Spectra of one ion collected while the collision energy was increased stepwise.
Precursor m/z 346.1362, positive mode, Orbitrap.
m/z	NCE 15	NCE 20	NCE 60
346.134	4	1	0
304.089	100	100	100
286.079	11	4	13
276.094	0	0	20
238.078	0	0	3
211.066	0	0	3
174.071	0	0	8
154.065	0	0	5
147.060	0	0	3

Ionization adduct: [M+H]+
Chemical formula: C18H17F2N3O2
Translate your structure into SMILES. Cc1ccc(-c2cc(C(F)F)n3ncc(C(=O)OC(C)C)c3n2)cc1
